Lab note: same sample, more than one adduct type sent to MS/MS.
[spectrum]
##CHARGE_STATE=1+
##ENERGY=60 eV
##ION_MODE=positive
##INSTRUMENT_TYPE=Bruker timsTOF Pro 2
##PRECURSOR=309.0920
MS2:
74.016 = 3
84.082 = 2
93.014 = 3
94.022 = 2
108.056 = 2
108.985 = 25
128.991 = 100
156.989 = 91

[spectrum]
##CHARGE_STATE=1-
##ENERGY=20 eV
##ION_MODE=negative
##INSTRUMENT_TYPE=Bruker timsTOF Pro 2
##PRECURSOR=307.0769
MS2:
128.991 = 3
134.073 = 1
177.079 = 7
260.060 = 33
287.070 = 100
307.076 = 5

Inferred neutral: 308.0847 from 309.0920 as [M+H]+, 308.0842 from 307.0769 as [M-H]-
Based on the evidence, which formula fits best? C14H14ClFN4O. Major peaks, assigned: from the [M+H]+ precursor, 128.991 C6H3ClF+. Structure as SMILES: O=C(c1cccc(Cl)c1F)N1CCCCC1c1nc[nH]n1.
